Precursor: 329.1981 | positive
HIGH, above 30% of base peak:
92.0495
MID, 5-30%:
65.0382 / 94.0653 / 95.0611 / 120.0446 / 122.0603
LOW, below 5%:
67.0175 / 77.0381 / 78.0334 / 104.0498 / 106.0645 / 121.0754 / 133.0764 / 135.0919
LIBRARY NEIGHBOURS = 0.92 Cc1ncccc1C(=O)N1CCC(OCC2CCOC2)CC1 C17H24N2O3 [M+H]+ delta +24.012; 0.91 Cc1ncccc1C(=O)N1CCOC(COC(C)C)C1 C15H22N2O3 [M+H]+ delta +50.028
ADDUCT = [M+H]+
NEUTRAL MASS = 328.1899
FORMULA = C18H24N4O2
FRAGMENTS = 122.0603 C7H8NO+; 120.0446 C7H6NO+; 92.0495 C6H6N+
SMILES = CCOCC1CN(C(=O)c2cccnc2C)CC1c1cnn(C)c1
INSTRUMENT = Bruker timsTOF Pro 2
COLLISION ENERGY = 60 eV
CCS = 185.6
